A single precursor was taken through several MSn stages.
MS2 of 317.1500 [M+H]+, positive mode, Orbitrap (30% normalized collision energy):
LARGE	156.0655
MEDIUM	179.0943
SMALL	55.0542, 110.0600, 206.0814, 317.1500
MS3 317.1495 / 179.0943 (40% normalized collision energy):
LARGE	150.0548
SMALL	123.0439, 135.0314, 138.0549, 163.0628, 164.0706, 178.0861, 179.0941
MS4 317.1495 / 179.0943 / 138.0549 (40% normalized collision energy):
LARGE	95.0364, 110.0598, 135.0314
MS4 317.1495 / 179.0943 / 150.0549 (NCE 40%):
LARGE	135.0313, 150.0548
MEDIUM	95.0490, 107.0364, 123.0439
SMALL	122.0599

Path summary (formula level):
C17H21N2O4+, minus C7H8NO2 gives C10H13NO2+, minus C3H5 gives C7H8NO2+
C17H21N2O4+, minus C7H8NO2 gives C10H13NO2+, minus C2H5 gives C8H8NO2+
Molecular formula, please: C17H20N2O4
Structure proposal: CCCc1nc(C(=O)N2CC(C)Oc3ccc(OC)cc32)co1
